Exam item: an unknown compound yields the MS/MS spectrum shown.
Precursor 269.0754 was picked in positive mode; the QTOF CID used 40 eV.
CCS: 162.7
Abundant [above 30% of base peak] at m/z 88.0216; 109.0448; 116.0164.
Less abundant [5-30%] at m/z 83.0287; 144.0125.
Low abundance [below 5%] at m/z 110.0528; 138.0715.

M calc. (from [M+H]+): 269.0754 - 1.0073 = 268.0681 Da
Mass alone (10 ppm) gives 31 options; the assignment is C12H13FN2O2S, error -0.2 ppm, RDBE 7.
Going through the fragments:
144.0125 C5H6NO2S+, loss of C7H8FN
138.0715 C8H9FN+, loss of C4H5NO2S
116.0164 C4H6NOS+, loss of C8H8FNO
109.0448 C7H6F+, loss of C5H8N2O2S; fluorobenzyl
88.0216 C3H6NS+, loss of C9H8FNO2
Structure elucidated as C1SCN(CC(=O)NCc2cccc(F)c2)C1=O; its formula is C12H13FN2O2S.
